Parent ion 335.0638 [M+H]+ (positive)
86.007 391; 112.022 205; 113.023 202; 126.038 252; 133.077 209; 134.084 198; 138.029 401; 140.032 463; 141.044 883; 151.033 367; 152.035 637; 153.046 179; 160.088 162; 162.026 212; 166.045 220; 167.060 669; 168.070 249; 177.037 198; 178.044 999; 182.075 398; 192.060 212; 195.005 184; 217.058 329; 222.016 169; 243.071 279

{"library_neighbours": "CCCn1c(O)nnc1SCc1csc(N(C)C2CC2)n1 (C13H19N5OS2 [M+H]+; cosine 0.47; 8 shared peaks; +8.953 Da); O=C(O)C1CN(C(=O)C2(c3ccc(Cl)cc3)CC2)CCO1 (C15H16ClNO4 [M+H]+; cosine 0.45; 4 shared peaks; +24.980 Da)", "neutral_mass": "334.0558", "formula": "C14H14N4O2S2", "groups": "thiophene; thiazole", "smiles": "CN(c1nc(Cn2nc(-c3cccs3)oc2=O)cs1)C1CC1", "instrument": "Bruker timsTOF Pro 2", "collision_energy": "40 eV", "ccs": "176.2"}
